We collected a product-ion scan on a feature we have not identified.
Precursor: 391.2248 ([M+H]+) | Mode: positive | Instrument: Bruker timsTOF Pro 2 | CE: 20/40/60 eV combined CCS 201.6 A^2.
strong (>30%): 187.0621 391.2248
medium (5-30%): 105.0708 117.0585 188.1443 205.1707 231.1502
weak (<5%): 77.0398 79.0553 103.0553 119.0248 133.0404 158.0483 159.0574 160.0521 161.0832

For [M+H]+ the neutral molecule weighs 391.2248 - 1.0073 = 390.2175.
How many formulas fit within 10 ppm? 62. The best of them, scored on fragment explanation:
C19H27FN6O2 -1.1 ppm, 100%
C22H26N6O +1.8 ppm, 100%
C21H30N2O5 +5.3 ppm, 100%
Coverage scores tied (C22H26N6O, C21H30N2O5); formula set to C22H26N6O (+1.8 ppm, RDBE 13).
Explained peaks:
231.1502 C14H19N2O+, loss of C8H8N4
205.1707 C13H21N2+, loss of C9H6N4O
188.1443 C13H18N+, loss of C9H9N5O
187.0621 C9H7N4O+, loss of C13H20N2
119.0248 C6H3N2O+, loss of C16H24N4
117.0585 C8H7N+, loss of C14H20N5O
105.0708 C8H9+, loss of C14H18N6O
Which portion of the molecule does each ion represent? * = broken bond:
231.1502 *C(=O)NCC1CCN(CCc2ccccc2)C1
205.1707 *NCC1CCN(CCc2ccccc2)C1
188.1443 *CC1CCN(CCc2ccccc2)C1
187.0621 *C(=O)Nc1ccc(-n2cccn2)nc1
Everything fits O=C(NCC1CCN(CCc2ccccc2)C1)Nc1ccc(-n2cccn2)nc1, a C22H26N6O molecule.
